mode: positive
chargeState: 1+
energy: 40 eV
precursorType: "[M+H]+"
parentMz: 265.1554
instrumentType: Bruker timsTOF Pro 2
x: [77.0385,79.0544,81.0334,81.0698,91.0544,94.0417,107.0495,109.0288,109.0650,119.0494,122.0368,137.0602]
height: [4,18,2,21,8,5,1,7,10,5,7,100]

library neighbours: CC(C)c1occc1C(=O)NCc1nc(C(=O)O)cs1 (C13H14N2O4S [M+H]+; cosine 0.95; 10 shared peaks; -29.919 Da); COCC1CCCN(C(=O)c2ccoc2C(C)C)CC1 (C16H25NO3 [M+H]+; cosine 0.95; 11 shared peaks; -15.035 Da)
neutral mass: 264.1474
formula: C14H20N2O3
fragments: 137.0602 C8H9O2+; 122.0368 C7H6O2+; 119.0494 C8H7O+; 109.0650 C7H9O+; 94.0417 C6H6O+; 91.0544 C7H7+; 81.0698 C6H9+; 79.0544 C6H7+
smiles: CC(=O)NC1CCN(C(=O)c2ccoc2C(C)C)C1
